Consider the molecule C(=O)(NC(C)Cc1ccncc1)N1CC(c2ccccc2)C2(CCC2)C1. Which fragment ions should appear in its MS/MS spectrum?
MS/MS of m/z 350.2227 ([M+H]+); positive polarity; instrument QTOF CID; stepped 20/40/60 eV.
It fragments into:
91.055:6[C7H7+] 94.066:9[C6H8N+] 118.066:3[C8H8N+] 120.081:100[C8H10N+] 129.070:4[C10H9+] 214.123:3[C14H16NO+] 231.150:12[C14H19N2O+] 350.223:4[C22H28N3O+]
